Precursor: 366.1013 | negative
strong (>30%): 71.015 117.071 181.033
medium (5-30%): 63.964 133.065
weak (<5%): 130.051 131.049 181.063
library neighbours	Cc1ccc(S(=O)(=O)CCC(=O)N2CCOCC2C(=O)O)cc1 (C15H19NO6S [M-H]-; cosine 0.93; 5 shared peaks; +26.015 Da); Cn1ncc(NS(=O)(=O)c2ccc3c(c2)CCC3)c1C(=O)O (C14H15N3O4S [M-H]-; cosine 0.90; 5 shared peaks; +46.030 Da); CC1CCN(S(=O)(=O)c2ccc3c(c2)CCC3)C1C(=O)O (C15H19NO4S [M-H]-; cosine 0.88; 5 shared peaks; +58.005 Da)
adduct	[M-H]-
formula	C17H21NO6S
precursor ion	C17H20NO6S-
groups	carboxylic acid, amide, sulfone, benzene ring, morpholine
smiles	O=C(O)C1COCCN1C(=O)CCS(=O)(=O)c1ccc2c(c1)CCC2
instrument	Bruker timsTOF Pro 2
collision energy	60 eV
ccs	177.7
